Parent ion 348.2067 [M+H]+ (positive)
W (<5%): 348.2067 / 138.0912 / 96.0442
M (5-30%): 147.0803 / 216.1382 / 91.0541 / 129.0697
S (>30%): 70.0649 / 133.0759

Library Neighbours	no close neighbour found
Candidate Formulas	C12H23F2N9O (+0.2 ppm), C14H26F5N3O (-0.5 ppm), C22H25N3O (-1.0 ppm), C14H27ClFN7 (-1.8 ppm), C11H27F2N5O5 (+4.0 ppm); 12 CHNOPSFCl formulas within 5 ppm
Formula	C22H25N3O
Fragments	216.1382 C14H18NO+; 147.0803 C10H11O+; 138.0912 C8H12NO+; 133.0759 C8H9N2+; 129.0697 C10H9+; 91.0541 C7H7+; 70.0649 C4H8N+
Rdbe	12
Smiles	Cc1nc2ccccc2n1C1CCN(C(=O)CCCc2ccccc2)C1
Instrument	Orbitrap ID-X
Collision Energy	45% (normalized)
